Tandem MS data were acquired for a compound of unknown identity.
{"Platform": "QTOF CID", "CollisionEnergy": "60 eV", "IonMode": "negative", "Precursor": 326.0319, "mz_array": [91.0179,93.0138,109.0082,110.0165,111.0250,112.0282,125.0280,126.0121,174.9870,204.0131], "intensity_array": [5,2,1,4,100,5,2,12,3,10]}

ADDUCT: [M-H]-
FORMULA: C11H12F3NO5S
SMILES: CC(C(=O)O)N(C)S(=O)(=O)c1cc(F)ccc1OC(F)F
